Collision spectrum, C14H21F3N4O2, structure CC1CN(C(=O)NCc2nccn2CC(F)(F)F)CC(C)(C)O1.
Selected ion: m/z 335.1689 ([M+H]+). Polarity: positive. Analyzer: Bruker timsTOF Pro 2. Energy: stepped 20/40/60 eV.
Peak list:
112.1126, 4
130.1232, 26
163.0481, 100
206.0541, 78
335.1694, 6
